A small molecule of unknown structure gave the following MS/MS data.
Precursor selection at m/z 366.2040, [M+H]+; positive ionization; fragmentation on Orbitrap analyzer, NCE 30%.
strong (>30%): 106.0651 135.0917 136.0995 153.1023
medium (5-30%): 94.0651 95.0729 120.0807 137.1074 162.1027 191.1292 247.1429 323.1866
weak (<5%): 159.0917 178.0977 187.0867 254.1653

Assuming [M+H]+, subtracting the adduct gives 366.2040 - 1.0073 = 365.1967 Da for the neutral.
Exam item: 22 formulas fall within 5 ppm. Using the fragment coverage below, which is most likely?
C19H23N7O +0.9 ppm, 100%
C16H24FN7O2 -2.3 ppm, 100%
C17H28N5O2P -3.7 ppm, 100%
C18H28ClN5O -4.1 ppm, 99%
C18H27N3O5 +4.5 ppm, 91%
Fragment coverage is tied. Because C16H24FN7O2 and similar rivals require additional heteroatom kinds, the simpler C19H23N7O is chosen (+0.9 ppm; RDBE 12).
Candidate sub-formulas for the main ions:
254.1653 C16H20N3+, loss of C3H4N4O
187.0867 C11H11N2O+, loss of C8H13N5
162.1027 C9H12N3+, loss of C10H12N4O
137.1074 C8H13N2+, loss of C11H11N5O
136.0995 C8H12N2+, loss of C11H12N5O
135.0917 C8H11N2+, loss of C11H13N5O
120.0807 C8H10N+, loss of C11H14N6O
106.0651 C7H8N+, loss of C12H16N6O
94.0651 C6H8N+, loss of C13H16N6O
Identified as Cc1nnnn1C(Cc1ccccc1)C(=O)NCc1cccc(N(C)C)n1 (molecular formula C19H23N7O).
